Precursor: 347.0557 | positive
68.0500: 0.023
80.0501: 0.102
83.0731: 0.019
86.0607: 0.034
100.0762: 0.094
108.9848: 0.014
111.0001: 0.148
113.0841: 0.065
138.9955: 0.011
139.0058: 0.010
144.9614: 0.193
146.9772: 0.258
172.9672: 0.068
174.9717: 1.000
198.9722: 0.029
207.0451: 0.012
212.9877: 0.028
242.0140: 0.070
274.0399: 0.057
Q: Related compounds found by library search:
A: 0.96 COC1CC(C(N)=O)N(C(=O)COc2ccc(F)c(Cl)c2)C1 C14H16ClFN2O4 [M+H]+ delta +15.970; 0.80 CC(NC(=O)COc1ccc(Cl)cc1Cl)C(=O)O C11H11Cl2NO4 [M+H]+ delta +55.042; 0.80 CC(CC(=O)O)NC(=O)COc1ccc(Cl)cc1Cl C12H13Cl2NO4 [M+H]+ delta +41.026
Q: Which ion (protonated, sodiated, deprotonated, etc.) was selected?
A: [M+H]+
Q: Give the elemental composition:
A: C14H16Cl2N2O4
Q: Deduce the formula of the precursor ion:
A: C14H17Cl2N2O4+
Q: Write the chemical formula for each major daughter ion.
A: 174.9717 C7H5Cl2O+, 146.9772 C6H5Cl2+, 144.9614 C6H3Cl2+, 111.0001 C6H4Cl+, 80.0501 C5H6N+
Q: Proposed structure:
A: COC1CC(C(N)=O)N(C(=O)COc2ccc(Cl)c(Cl)c2)C1
Q: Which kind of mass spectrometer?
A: Bruker timsTOF Pro 2
Q: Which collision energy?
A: 40 eV
Q: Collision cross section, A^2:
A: 173.0
